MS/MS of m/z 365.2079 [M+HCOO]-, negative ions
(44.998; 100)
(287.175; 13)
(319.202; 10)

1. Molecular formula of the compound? C18H28N2O3
2. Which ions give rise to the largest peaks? 319.202 C18H27N2O3-, 287.175 C17H23N2O2-
3. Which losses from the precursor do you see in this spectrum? CH2O2 (formic acid from the adduct) to 319.202
4. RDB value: 6
5. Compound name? Dap-NE
6. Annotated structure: COC(C1CCCN1)C(C)C(=O)NC(C)C(O)c1ccccc1
7. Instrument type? Orbitrap ID-X
8. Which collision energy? NCE 20%
